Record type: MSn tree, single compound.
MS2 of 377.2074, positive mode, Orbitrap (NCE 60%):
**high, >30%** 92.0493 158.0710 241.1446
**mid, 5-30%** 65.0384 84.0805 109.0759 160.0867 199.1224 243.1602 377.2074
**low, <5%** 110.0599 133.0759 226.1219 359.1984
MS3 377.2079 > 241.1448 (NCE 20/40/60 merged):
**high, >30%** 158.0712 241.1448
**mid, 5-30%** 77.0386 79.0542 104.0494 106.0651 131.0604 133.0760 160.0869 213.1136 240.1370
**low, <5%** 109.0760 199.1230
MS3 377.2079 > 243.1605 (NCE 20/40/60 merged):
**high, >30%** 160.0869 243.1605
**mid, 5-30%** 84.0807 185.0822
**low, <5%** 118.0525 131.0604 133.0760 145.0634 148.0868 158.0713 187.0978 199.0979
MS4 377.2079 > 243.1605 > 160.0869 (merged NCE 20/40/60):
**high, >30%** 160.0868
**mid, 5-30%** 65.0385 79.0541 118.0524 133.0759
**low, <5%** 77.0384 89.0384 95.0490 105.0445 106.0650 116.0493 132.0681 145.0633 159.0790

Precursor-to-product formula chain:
C21H25N6O+ -(C7H8N2O)-> C14H17N4+
C21H25N6O+ -(C7H6N2O)-> C14H19N4+ -(C5H9N)-> C9H10N3+
- Ion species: [M+H]+
- Molecular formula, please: C21H24N6O
- Best-matching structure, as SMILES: C1CCCCN1c1nc(C(=O)NCc2cccnc2)nc2nc(C)cc(C)c12
- Exam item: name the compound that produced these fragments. 5,7-DIMETHYL-4-(PIPERIDIN-1-YL)-N-[(PYRIDIN-3-YL)METHYL]PYRIDO[2,3-D]PYRIMIDINE-2-CARBOXAMIDE
